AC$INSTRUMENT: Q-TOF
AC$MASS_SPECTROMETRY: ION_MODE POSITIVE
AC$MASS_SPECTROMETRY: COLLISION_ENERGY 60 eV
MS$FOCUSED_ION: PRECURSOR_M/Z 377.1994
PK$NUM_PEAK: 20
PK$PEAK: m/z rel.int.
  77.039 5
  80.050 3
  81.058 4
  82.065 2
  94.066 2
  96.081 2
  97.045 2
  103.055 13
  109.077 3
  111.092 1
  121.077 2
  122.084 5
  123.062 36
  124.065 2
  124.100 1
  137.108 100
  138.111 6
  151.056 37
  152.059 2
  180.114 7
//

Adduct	[M+H]+
Formula	C19H25FN4O3
Fragments	180.114 C9H14N3O+, 151.056 C9H8FO+, 137.108 C8H13N2+, 123.062 C8H8F+, 122.084 C7H10N2+, 103.055 C8H7+
Smiles	C(CNC(=O)NCCc1c(C)nn(C)c1C)c1cc(F)cc2c1OCOC2
